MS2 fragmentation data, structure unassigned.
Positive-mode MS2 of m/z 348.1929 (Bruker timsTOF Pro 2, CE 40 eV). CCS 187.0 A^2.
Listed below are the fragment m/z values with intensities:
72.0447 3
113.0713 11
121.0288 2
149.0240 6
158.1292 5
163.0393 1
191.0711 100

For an [M+H]+ ion, the uncharged species has mass 348.1929 - 1.0073 = 347.1856 Da.
Got 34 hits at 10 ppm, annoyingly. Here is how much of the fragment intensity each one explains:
C11H25N9O2S +1.2 ppm, 100%
C18H25N3O4 +3.2 ppm, 100%
C9H24F3N9S +8.3 ppm, 100%
Fragment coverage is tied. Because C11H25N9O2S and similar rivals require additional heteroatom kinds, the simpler C18H25N3O4 is chosen (+3.2 ppm; RDBE 8).
Annotated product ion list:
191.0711 C11H11O3+, loss of C7H15N3O
158.1292 C7H16N3O+, loss of C11H10O3
149.0240 C8H5O3+, loss of C10H21N3O
113.0713 C5H9N2O+, loss of C13H17NO3
Interpreted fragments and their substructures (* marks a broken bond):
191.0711 *C(=O)c1ccc2c(c1O)OC(C)(C)C2
158.1292 *N1CCN(C(=O)N(C)C)CC1
We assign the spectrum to 4-(7-hydroxy-2,2-dimethyl-2,3-dihydro-1-benzofuran-6-carbonyl)-N,N-dimethylpiperazine-1-carboxamide, formula C18H25N3O4, SMILES CN(C)C(=O)N1CCN(C(=O)c2ccc3c(c2O)OC(C)(C)C3)CC1.
